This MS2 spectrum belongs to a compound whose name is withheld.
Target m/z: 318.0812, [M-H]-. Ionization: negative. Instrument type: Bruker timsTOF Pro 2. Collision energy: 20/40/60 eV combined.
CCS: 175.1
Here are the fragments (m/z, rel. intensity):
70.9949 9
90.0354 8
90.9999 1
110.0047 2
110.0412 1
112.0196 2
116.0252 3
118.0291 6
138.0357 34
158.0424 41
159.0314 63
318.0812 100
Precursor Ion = C14H10F2N5O2-
Fragments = 159.0314 C7H3N4O-, 158.0424 C7H6F2NO-, 138.0357 C7H5FNO-, 118.0291 C7H4NO-, 90.0354 C6H4N-
Formula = C14H11F2N5O2
Rdbe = 11
Smiles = O=C(Nc1ccn2nccc2n1)c1oc(C2CC2)nc1C(F)F
